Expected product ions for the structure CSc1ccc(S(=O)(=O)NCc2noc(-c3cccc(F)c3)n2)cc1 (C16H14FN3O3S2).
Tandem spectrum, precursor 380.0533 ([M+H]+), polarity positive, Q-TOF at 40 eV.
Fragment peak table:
strong (>30%): 123.0265 [C7H7S+] 139.0216
medium (5-30%): 79.0546 [C6H7+] 186.9885 [C7H7O2S2+]
weak (<5%): 77.0391 [C6H5+] 108.0034 111.0267 [C6H7S+]
